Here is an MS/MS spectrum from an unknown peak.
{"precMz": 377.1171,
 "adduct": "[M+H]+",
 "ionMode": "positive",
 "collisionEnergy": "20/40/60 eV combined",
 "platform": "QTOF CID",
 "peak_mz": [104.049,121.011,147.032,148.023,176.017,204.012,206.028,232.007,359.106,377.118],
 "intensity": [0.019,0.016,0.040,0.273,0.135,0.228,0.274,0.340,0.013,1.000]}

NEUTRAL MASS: 376.1093
PRECURSOR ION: C18H21N2O5S+
FORMULA: C18H20N2O5S
RDBE: 10
SMILES: O=C(NCC1(CO)CCOCC1)c1cnc(-c2ccc3c(c2)OCO3)s1
